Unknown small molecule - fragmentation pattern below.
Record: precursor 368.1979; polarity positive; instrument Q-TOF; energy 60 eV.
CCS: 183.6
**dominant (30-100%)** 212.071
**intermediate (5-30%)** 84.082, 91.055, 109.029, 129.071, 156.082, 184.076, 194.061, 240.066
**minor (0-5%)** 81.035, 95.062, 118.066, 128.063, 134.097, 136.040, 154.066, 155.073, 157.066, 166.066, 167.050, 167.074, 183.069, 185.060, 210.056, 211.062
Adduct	[M+H]+
Formula	C21H25N3O3
Smiles	CCNC1CCCN(C(=O)c2occc2CN2C(=O)Cc3ccccc32)C1
Name	1-({2-[3-(ethylamino)piperidine-1-carbonyl]furan-3-yl}methyl)-2,3-dihydro-1H-indol-2-one
